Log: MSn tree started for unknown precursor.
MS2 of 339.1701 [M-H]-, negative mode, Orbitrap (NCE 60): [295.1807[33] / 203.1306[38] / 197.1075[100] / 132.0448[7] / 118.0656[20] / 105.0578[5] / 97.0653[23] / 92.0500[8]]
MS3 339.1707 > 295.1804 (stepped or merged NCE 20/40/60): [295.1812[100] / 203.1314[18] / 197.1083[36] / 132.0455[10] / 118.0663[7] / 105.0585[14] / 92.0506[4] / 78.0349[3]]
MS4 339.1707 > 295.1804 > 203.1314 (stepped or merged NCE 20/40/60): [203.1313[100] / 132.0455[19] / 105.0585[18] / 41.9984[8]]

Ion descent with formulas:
C20H23N2O3- -(CO2)-> C19H23N2O- -(C6H6N)-> C13H17NO-
Composition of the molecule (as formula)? C20H24N2O3. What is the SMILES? CC(C)(CC(=O)O)CC(=O)Nc1cccc(CCc2ccncc2)c1.
